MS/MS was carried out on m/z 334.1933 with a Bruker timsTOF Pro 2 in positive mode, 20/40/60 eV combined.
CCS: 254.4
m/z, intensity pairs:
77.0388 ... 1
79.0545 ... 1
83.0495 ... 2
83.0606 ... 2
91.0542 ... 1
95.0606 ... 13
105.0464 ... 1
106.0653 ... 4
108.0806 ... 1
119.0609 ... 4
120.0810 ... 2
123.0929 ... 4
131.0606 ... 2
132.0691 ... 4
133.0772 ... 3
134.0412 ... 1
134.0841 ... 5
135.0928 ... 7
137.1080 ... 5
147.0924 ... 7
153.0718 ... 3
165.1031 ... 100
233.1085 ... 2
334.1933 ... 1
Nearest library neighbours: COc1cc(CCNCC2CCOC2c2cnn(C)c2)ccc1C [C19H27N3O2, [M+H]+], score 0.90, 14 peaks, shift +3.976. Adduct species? [M+H]+. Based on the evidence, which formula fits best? C18H24FN3O2. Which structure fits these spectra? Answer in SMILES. COc1ccc(CCNCC2CCOC2c2cnn(C)c2)cc1F.
